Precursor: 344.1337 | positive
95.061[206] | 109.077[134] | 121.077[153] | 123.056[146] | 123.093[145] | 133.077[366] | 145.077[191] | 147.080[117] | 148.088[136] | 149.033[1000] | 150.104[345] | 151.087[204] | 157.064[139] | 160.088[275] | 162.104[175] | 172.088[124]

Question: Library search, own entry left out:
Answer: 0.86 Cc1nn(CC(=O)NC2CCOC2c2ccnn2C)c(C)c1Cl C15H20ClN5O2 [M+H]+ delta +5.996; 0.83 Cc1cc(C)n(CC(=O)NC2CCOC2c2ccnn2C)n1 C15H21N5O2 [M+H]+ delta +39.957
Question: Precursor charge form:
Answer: [M+H]+
Question: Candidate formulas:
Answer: C11H26ClN5OS2 (-0.9 ppm), C14H16F3N5O2 (+2.4 ppm), C11H23ClFN5O2S (+5.6 ppm); 59 CHNOPSFCl formulas within 10 ppm
Question: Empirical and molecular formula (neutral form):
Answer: C14H16F3N5O2
Question: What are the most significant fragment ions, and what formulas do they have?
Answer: 149.033 C5H4F3N2+
Question: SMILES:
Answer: O=C(Cn1ccc(C(F)(F)F)n1)NC1CCOC1c1ccnn1C
Question: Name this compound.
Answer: N-[(2S,3S)-2-(1-methyl-1H-pyrazol-5-yl)oxolan-3-yl]-2-[3-(trifluoromethyl)-1H-pyrazol-1-yl]acetamide
Question: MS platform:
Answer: Bruker timsTOF Pro 2
Question: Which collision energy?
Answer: 40 eV
Question: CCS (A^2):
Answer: 171.8
